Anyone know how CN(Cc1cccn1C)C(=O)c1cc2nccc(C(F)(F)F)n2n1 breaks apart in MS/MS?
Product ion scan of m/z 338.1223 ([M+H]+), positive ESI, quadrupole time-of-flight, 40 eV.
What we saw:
strong (>30%): 94.0664
medium (5-30%): 214.0240 [C8H3F3N3O+] 92.0495 [C6H6N+]
weak (<5%): 93.0584 68.0512 [C4H6N+] 95.0632 78.0346 78.0329 [C5H4N+] 111.0225 99.0446 214.0296 215.0231
Collision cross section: 172.2
